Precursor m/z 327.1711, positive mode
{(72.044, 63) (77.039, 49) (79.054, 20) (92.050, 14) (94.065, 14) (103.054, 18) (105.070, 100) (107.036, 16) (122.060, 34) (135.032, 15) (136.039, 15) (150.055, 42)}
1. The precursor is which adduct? [M+H]+
2. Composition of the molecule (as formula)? C19H22N2O3
3. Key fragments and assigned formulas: 150.055 C8H8NO2+; 122.060 C7H8NO+; 105.070 C8H9+; 103.054 C8H7+; 94.065 C6H8N+; 79.054 C6H7+; 77.039 C6H5+; 72.044 C3H6NO+
4. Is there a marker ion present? 77.039 = phenyl
5. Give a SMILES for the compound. COc1cc(C(=O)N(C)C)ccc1NC(=O)Cc1ccccc1C
6. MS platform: Bruker timsTOF Pro 2
7. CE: 60 eV
8. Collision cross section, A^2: 183.9
